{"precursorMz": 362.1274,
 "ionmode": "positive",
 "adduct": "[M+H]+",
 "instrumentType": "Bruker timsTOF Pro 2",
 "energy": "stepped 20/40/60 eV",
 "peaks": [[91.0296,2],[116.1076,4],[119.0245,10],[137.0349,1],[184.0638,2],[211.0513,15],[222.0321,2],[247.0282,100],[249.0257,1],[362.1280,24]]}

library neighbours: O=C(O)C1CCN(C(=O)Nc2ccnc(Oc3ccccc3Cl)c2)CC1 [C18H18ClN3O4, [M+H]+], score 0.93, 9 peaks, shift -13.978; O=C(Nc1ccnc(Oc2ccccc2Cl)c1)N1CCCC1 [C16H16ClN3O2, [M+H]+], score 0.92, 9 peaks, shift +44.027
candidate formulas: C12H23F3N3O2PS (+0.2 ppm), C10H20N9O2PS (+0.8 ppm), C18H20ClN3O3 (+2.2 ppm); 89 CHNOPSFCl formulas within 10 ppm
formula: C18H20ClN3O3
precursor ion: C18H21ClN3O3+
rdbe: 10
name: (2R,6S)-N-[2-(2-chlorophenoxy)pyridin-4-yl]-2,6-dimethylmorpholine-4-carboxamide
smiles: CC1CN(C(=O)Nc2ccnc(Oc3ccccc3Cl)c2)CC(C)O1
